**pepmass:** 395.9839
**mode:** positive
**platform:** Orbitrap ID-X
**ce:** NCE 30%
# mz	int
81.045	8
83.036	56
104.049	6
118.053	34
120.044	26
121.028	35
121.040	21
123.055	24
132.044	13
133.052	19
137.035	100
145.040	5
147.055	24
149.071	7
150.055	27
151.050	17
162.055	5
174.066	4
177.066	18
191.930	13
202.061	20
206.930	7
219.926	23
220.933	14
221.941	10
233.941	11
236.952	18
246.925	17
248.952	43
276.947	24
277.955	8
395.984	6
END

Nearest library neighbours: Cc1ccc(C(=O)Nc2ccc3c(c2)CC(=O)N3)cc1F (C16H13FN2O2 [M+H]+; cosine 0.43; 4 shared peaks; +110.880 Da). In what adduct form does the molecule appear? [M+H]+. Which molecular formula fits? C14H10IN3O3. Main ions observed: 248.952 C6H6IN2O+; 150.055 C8H8NO2+; 137.035 C6H5N2O2+. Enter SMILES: N#Cc1ccccc1OCC(=O)NN=Cc1ccc(I)o1.
